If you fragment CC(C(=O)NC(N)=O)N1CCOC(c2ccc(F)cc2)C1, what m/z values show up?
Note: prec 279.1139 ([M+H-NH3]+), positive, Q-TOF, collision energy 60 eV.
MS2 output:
- 101.039 (39) [C8H5+]
- 109.046 (61) [C7H6F+]
- 126.035 (34)
- 133.045 (28) [C9H6F+]
- 135.048 (50) [C8H6FN+]
- 146.040 (41) [C9H5FN+]
- 148.056 (100) [C9H7FN+]
- 150.072 (26) [C9H9FN+]
